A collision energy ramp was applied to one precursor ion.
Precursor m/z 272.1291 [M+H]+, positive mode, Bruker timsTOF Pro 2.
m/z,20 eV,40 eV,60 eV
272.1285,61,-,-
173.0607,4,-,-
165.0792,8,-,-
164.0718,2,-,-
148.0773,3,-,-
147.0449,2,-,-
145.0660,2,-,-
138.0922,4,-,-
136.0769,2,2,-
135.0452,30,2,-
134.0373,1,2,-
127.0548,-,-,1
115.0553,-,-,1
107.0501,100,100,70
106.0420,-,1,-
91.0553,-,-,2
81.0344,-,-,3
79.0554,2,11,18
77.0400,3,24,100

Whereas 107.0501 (C7H7O+) is the most intense fragment under gentle conditions, 77.0400 (C6H5+) prevails under harsh ones.
Fragments	135.0452 C8H7O2+; 107.0501 C7H7O+; 79.0554 C6H7+; 77.0400 C6H5+
Formula	C16H17NO3
Smiles	CN(Cc1cccc(O)c1)C(=O)C1CC1c1ccco1
